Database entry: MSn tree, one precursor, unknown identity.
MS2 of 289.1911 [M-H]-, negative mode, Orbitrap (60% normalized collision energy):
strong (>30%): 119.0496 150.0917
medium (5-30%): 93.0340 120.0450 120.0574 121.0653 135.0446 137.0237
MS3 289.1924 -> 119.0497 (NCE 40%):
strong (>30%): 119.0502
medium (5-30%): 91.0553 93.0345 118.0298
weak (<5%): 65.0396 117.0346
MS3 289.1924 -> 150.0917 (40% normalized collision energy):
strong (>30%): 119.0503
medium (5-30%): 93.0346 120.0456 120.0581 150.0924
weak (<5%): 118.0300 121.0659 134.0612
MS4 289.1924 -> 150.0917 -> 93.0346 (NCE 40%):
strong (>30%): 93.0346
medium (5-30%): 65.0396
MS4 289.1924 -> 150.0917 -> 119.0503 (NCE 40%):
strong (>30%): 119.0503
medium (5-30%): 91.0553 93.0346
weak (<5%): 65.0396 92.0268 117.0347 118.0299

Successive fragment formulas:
C17H25N2O2- -(C9H18N2O)-> C8H7O-
C17H25N2O2- -(C8H13NO)-> C9H12NO- -(C3H7N)-> C6H5O-
C17H25N2O2- -(C8H13NO)-> C9H12NO- -(CH5N)-> C8H7O-
formula: C17H26N2O2
smiles: CC(c1cccc(O)c1)N(C)C(=O)NC1CCCCCC1
